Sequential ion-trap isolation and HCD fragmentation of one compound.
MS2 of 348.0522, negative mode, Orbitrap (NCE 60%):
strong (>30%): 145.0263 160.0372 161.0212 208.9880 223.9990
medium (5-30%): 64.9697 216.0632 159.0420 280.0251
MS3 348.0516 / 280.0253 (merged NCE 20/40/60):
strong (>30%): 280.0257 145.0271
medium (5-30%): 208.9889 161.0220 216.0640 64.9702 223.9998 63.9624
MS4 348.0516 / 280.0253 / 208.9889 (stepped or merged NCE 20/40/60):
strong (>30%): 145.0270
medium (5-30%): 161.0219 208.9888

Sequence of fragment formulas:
C14H13F3NO4S-, minus CH5FO2 gives C13H8F2NO2S-
{"adduct": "[M-H]-", "formula": "C14H14F3NO4S", "smiles": "C(NS(=O)(=O)c1ccc(C(F)(F)F)cc1)C(C)(O)c1ccco1"}
